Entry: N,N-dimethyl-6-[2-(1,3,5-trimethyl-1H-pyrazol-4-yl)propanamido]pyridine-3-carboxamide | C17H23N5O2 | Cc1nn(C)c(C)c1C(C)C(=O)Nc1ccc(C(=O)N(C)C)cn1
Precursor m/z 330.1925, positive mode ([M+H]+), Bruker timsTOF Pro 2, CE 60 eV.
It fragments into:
80.0507=0.07 <C5H6N+>
81.0576=0.07
109.0786=0.05 <C6H9N2+>
121.0770=0.07 <C7H9N2+>
122.0843=0.13 <C7H10N2+>
123.0558=0.07 <C6H7N2O+>
137.1082=1.00 <C8H13N2+>
165.1033=0.05 <C9H13N2O+>
CCS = 187.7
